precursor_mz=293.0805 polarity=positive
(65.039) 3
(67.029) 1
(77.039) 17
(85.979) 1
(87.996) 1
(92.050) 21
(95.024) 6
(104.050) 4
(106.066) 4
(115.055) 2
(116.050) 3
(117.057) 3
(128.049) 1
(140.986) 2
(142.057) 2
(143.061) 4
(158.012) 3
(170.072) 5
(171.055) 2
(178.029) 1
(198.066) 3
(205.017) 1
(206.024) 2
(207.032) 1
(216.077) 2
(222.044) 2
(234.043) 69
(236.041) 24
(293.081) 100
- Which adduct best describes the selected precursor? [M+H]+
- Deduce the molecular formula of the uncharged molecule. C13H13ClN4O2
- MS2 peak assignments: 234.043 C11H9ClN3O+, 95.024 C4H3N2O+, 77.039 C6H5+
- Diagnostic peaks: 77.039 = phenyl
- Present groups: amide; benzene ring; aryl chloride
- SMILES: CNC(=O)CNc1cnn(-c2ccccc2)c(=O)c1Cl
- Instrument: Bruker timsTOF Pro 2
- Which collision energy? stepped 20/40/60 eV
- Collision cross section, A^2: 164.6
